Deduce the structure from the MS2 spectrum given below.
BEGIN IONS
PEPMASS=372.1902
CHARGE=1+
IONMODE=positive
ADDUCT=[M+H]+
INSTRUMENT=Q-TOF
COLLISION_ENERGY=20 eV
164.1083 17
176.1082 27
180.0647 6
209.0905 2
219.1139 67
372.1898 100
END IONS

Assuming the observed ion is [M+H]+, M is 372.1902 - 1.0073 = 371.1829 Da.
Mass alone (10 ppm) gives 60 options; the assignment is C18H24F3N3O2, error +2.3 ppm, RDBE 7.
Fragment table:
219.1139 C12H15N2O2+, loss of C6H10F3N
180.0647 C7H9F3NO+, loss of C11H16N2O
Everything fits O=C(NCc1ccccc1N1CCOCC1)N1CCCC(C(F)(F)F)C1, a C18H24F3N3O2 molecule.
